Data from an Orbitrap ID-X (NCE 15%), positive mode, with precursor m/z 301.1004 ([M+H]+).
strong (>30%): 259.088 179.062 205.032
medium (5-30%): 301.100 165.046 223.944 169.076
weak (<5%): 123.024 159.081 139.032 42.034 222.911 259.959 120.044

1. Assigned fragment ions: 205.032 C11H9O2S+
2. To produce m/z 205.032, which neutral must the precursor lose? C5H8N2
3. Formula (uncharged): C16H16N2O2S
4. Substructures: benzene ring; pyrazole
5. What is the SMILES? Cc1ccc2cc(S(=O)(=O)n3nc(C)cc3C)ccc2c1
